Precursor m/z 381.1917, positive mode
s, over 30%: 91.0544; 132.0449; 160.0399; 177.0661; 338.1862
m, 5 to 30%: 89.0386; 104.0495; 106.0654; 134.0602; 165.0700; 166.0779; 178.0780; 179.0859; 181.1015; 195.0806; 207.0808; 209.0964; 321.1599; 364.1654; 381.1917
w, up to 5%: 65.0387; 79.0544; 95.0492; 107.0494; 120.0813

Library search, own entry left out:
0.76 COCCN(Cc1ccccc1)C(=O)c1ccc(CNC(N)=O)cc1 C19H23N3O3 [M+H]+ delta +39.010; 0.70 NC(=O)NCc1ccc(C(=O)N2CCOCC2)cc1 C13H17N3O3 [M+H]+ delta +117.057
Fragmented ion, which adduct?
[M+H]+
Possible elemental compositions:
C17H28F3N2O2P (+1.0 ppm), C21H24N4O3 (-1.1 ppm), C12H26FN8O3P (-1.4 ppm); 34 CHNOPSFCl formulas within 5 ppm
What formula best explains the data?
C21H24N4O3
Parent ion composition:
C21H25N4O3+
Major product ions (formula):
338.1862 C20H24N3O2+; 177.0661 C9H9N2O2+; 91.0544 C7H7+
What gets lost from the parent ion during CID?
CHNO (isocyanic acid) to 338.1862
Do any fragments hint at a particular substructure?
91.0544 = benzyl/tropylium
Degrees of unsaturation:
12
Predicted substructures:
amide, lactam, urea, benzene ring
Deduced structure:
NC(=O)NCc1ccc(C(=O)NCC2CC(=O)N(Cc3ccccc3)C2)cc1
MS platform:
Orbitrap ID-X, MSn scans merged into one pseudo-MS2
Which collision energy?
stepped or merged NCE 15/20/40/60
